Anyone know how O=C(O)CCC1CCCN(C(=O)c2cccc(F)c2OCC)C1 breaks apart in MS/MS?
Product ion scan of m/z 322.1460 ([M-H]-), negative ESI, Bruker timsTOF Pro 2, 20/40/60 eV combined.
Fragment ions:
strong (>30%): 322.1453 [C17H21FNO4-] 276.1035 [C15H15FNO3-]
medium (5-30%): 111.0248 [C6H4FO-] 294.1150 [C15H17FNO4-] 232.1142 [C14H15FNO-] 220.0779 [C12H11FNO2-] 250.1231 95.0293 [C6H4F-]
Collision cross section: 185.0
